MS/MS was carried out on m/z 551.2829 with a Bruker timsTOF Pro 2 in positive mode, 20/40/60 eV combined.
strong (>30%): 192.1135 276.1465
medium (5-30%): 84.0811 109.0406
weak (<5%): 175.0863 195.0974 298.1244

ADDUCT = [2M+H]+
FORMULA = C13H17N5O2
SMILES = Cc1c[nH]nc1C(=O)NC1CCCC1Oc1cn[nH]c1
